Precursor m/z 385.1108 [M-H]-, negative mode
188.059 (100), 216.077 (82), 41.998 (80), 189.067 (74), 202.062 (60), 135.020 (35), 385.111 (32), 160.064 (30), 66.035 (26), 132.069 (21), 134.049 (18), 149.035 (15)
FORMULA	C19H16F2N4O3
FRAGMENTS	216.077 C11H10N3O2-, 202.062 C10H8N3O2-, 188.059 C10H8N2O2-, 149.035 C7H5N2O2-, 134.049 C7H6N2O-, 66.035 C4H4N-, 41.998 CNO-
DIAGNOSTIC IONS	41.998 = cyanate
SMILES	o1nc(C2CC2)nc1-c1ccc(=O)n(CC(=O)NCc2ccc(F)cc2F)c1
INSTRUMENT	Orbitrap ID-X, MSn scans merged into one pseudo-MS2
COLLISION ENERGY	merged NCE 20/30/40/60
